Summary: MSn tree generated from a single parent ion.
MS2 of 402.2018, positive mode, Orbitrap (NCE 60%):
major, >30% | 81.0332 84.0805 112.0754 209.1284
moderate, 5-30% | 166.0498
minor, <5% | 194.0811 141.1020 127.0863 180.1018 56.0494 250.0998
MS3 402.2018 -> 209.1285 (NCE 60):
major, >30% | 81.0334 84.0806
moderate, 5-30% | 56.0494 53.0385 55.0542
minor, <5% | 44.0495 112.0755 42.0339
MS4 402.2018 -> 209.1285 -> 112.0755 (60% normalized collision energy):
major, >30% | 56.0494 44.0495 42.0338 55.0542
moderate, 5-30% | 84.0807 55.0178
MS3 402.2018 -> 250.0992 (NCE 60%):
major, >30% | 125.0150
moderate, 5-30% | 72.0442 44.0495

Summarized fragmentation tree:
C21H28N3O5+ -(C10H11NO3)-> C11H17N2O2+ -(C5H7NO)-> C6H10NO+
Question: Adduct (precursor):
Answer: [M+H]+
Question: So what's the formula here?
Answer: C21H27N3O5
Question: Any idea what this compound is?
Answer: ETHYL 5-(3-{[(FURAN-2-YL)METHYL]CARBAMOYL}PIPERIDINE-1-CARBONYL)-2,4-DIMETHYL-1H-PYRROLE-3-CARBOXYLATE
Question: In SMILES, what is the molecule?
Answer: CCOC(=O)c1c(C)[nH]c(C(=O)N2CCCC(C(=O)NCc3ccco3)C2)c1C
